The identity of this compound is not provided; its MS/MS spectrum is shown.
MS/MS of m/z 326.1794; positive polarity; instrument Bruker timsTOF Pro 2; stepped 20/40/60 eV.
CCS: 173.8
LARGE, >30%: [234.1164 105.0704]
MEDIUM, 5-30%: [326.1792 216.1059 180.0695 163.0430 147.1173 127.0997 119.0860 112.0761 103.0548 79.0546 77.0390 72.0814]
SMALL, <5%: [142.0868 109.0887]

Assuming [M+H]+, subtracting the adduct gives 326.1794 - 1.0073 = 325.1721 Da for the neutral.
Taking C17H27NO3S from the 23 candidates at 10 ppm (+2.9 ppm error, RDBE 5).
My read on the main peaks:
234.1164 C10H20NO3S+, loss of C7H8
216.1059 C10H18NO2S+, loss of C7H10O
180.0695 C6H14NO3S+, loss of C11H14
163.0430 C6H11O3S+, loss of C11H17N
147.1173 C11H15+, loss of C6H13NO3S
127.0997 C7H13NO+, loss of C10H15O2S
79.0546 C6H7+, loss of C11H21NO3S
77.0390 C6H5+, loss of C11H23NO3S; phenyl
72.0814 C4H10N+, loss of C13H18O3S
Portions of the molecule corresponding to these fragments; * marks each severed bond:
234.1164 *C(C)(C)CNC(=O)C(C)S(=O)(=O)CCC
180.0695 *NC(=O)C(C)S(=O)(=O)CCC
163.0430 *C(=O)C(C)S(=O)(=O)CCC
147.1173 *CC(C)(C)c1ccccc1C
Result: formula C17H27NO3S, SMILES CC(C(=O)NCC(C)(C)c1ccccc1C)S(=O)(=O)CCC
